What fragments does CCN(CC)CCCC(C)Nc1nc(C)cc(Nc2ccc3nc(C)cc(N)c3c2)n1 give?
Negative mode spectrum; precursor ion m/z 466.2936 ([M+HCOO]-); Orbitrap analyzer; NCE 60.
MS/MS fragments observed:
[44.998,48]
[67.030,8]
[106.041,30] C5H4N3-
[109.077,6]
[172.088,18] C10H10N3-
[182.166,75]
[196.088,100]
[197.083,9]
[237.114,27]
[279.136,24] C15H15N6-
[305.151,8] C17H17N6-
[420.289,24] C24H34N7-
